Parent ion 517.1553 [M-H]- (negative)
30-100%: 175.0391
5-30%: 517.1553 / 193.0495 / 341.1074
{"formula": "C22H30O14", "precursor_ion": "C22H29O14-", "np_class": "Shikimates and Phenylpropanoids > Phenylpropanoids (C6-C3)", "name": "Sibiricose A5", "smiles": "C(=CC(=O)OC1C(O)C(CO)OC1(CO)OC1OC(CO)C(O)C(O)C1O)c1ccc(O)c(OC)c1", "reported_from": "Polygala tenuifolia, Polygala sibirica, Polygala arillata", "instrument": "Orbitrap ID-X", "collision_energy": "NCE 20"}
